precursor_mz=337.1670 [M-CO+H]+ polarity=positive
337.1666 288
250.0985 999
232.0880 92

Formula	C19H25ClN2O3
Rdbe	8
Smiles	CC(=O)N1CC(O)CC1C(=O)NC1(c2ccc(Cl)cc2)CCCCC1
Instrument	Bruker timsTOF Pro 2
Collision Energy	20 eV
Ccs	189.7
